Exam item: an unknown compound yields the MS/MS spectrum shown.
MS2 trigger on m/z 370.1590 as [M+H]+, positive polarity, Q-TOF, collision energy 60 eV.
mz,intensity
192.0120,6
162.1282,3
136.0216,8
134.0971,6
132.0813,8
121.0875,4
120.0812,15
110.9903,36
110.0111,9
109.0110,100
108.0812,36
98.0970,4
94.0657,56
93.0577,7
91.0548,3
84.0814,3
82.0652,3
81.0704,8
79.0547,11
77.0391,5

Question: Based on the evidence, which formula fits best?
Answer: C20H23N3O2S
Question: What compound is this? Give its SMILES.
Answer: Cn1cccc1C1CCCCCN1C(=O)Cc1coc(-c2cccs2)n1
